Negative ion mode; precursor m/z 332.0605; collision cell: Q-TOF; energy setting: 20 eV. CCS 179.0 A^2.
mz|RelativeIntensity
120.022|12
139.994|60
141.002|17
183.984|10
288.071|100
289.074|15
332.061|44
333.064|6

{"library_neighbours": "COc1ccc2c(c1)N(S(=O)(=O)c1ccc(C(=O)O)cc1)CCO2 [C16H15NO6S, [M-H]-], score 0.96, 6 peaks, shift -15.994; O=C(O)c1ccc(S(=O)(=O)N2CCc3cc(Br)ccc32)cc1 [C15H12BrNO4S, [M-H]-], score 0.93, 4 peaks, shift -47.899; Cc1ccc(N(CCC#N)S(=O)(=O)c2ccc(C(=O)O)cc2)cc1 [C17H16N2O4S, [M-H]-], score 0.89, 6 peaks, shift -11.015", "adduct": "[M-H]-", "formula": "C16H15NO5S", "fragments": "288.071 C15H14NO3S-; 141.002 C6H5O2S-; 139.994 C6H4O2S-; 120.022 C7H4O2-", "smiles": "COc1ccc2c(c1)CCN2S(=O)(=O)c1ccc(C(=O)O)cc1"}
